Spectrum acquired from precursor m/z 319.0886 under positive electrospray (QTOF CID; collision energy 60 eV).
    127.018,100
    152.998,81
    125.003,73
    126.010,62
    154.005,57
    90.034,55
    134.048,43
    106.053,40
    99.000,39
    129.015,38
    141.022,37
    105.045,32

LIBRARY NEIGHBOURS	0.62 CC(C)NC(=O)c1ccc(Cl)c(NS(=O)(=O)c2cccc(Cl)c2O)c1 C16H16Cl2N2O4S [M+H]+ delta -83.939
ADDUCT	[M+H]+
CANDIDATE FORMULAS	C10H22O7S2 (+2.0 ppm), C13H19ClN2O3S (+2.6 ppm), C8H19FN4O4S2 (-5.8 ppm), C15H20Cl2O3 (+7.5 ppm), C12H16F2N4S2 (+9.0 ppm); 76 CHNOPSFCl formulas within 10 ppm
FORMULA	C13H19ClN2O3S
PRECURSOR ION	C13H20ClN2O3S+
SMILES	CC(C)C(C)NC(=O)c1ccc(Cl)c(NS(C)(=O)=O)c1
